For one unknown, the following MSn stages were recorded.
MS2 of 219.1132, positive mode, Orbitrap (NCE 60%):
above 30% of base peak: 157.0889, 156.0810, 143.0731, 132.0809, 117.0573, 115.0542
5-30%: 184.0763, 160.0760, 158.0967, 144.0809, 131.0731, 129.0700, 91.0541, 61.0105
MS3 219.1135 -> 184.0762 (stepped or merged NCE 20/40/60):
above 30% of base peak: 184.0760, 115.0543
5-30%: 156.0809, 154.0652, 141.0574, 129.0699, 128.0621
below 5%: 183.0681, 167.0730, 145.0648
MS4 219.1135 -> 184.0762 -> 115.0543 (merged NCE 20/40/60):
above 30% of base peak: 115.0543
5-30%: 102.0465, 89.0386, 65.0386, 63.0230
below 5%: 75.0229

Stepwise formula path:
C12H15N2O2+ -(H5NO)-> C12H10NO+ -(C3H3NO)-> C9H7+
ADDUCT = [M+H]+
FORMULA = C12H14N2O2
NP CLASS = Amino acids and Peptides; Small peptides
NAME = 1-Methyl-L-tryptophan
SMILES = Cn1cc(CC(N)C(=O)O)c2ccccc21
REPORTED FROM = Aspergillus fumigatus
